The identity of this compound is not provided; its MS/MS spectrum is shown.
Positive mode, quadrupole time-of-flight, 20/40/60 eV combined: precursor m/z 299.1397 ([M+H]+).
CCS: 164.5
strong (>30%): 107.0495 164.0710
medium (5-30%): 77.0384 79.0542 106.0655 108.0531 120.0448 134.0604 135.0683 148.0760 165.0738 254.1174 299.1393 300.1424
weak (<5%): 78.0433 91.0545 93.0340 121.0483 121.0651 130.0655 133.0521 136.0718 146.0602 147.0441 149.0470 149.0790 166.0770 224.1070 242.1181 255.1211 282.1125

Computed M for [M+H]+: 299.1397 - 1.0073 = 298.1324
Candidates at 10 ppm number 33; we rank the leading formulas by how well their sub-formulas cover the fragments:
C17H18N2O3 +2.3 ppm, 92%
C14H22N2O3S -9.0 ppm, 91%
C12H19ClN6O +5.2 ppm, 89%
C11H19N6O2P +5.7 ppm, 89%
C14H19FN2O4 -1.5 ppm, 87%
The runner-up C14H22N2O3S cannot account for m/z 254.1174, which C17H18N2O3 explains as C16H16NO2+.
Of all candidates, C17H18N2O3 explains the product ions best (+2.3 ppm, RDBE 10).
The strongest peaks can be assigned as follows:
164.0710 C9H10NO2+, loss of C8H9NO
148.0760 C9H10NO+, loss of C8H9NO2
135.0683 C8H9NO+, loss of C9H10NO2
134.0604 C8H8NO+, loss of C9H11NO2
120.0448 C7H6NO+, loss of C10H13NO2
107.0495 C7H7O+, loss of C10H12N2O2
77.0384 C6H5+, loss of C11H14N2O3; phenyl
Substructures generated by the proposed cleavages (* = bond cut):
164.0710 *Cc1cccc(OCC(N)=O)c1
148.0760 *CN1CCOc2ccccc21
135.0683 *N1CCOc2ccccc21
134.0604 *N1CCOc2ccccc21
With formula C17H18N2O3, the structure that explains the spectrum is NC(=O)COc1cccc(CN2CCOc3ccccc32)c1.
